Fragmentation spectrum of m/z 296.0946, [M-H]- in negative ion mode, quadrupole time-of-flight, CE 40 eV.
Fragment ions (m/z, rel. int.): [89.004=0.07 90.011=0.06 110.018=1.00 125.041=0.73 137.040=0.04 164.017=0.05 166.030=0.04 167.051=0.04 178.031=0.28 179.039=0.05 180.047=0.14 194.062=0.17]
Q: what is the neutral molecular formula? C14H16FNO5
List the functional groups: carboxylic acid; amide; methoxy; benzene ring; morpholine; aryl fluoride
Elucidated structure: COc1cc(C(=O)N2CCOCC2CC(=O)O)ccc1F
